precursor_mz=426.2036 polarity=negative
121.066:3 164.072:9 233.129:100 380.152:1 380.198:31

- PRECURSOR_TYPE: [M+HCOO]-
- Molecular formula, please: C22H27N3O3
- What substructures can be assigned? amide, methoxy, urea, benzene ring, piperazine
- So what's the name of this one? 4-(3-methoxy-4-methylbenzoyl)-N-(2-phenylethyl)piperazine-1-carboxamide
- Output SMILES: c1c(C(=O)N2CCN(C(=O)NCCc3ccccc3)CC2)ccc(C)c1OC
- Instrument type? Bruker timsTOF Pro 2
- Energy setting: stepped 20/40/60 eV
- Collision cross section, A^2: 208.7
